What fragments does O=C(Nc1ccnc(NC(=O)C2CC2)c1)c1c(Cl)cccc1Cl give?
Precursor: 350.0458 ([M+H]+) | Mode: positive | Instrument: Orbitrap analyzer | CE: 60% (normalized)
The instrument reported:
- 69.033 | 0.12
- 111.055 | 0.73
- 112.039 | 0.04
- 161.071 | 0.02
- 171.972 | 0.02
- 172.956 | 1.00
- 282.020 | 0.06
